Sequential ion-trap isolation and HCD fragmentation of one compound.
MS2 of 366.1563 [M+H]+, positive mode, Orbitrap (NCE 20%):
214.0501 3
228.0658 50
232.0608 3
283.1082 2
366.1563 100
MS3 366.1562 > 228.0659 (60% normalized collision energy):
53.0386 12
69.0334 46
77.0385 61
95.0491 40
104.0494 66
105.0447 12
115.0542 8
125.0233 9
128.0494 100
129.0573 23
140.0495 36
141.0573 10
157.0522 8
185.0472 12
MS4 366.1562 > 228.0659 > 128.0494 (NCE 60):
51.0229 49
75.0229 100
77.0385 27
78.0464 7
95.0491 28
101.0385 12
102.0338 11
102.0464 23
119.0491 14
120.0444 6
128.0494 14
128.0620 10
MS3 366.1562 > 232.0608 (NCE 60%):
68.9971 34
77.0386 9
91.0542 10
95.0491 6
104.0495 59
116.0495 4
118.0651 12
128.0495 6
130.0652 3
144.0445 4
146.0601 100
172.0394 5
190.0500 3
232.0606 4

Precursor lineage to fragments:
C19H20N5O3+ -(C6H10N4)-> C13H10NO3+
{"formula": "C19H19N5O3", "smiles": "COc1cc(=O)n(-c2ccccc2)cc1C(=O)N1CCC(n2nccn2)C1"}
